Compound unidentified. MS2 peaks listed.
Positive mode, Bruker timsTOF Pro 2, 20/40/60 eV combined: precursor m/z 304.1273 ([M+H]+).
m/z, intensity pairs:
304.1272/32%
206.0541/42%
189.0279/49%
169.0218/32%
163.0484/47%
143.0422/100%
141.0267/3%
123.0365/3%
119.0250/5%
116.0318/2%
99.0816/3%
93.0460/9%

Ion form [M+H]+; neutral M computed as 304.1273 - 1.0073 = 303.1200.
Within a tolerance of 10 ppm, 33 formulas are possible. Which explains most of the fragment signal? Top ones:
C14H20F2NO2P +0.2 ppm, 100%
C13H16F3N3O2 +1.9 ppm, 100%
C11H13N9O2 +2.6 ppm, 99%
C9H18N7O3P -2.8 ppm, 100%
C10H18ClN7O2 -3.4 ppm, 99%
No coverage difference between C13H16F3N3O2 and C9H18N7O3P was observed; formula = C13H16F3N3O2 (+1.9 ppm, RDBE 6).
Fragment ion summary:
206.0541 C7H7F3N3O+, loss of C6H10O
189.0279 C7H4F3N2O+, loss of C6H13NO
163.0484 C6H6F3N2+, loss of C7H11NO2
Assign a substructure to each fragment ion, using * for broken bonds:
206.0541 *NC(=O)Nc1ccc(C(F)(F)F)nc1
189.0279 *C(=O)Nc1ccc(C(F)(F)F)nc1
163.0484 *Nc1ccc(C(F)(F)F)nc1
Structure: O1CCC(C)(NC(=O)Nc2ccc(C(F)(F)F)nc2)CC1 (C13H16F3N3O2).
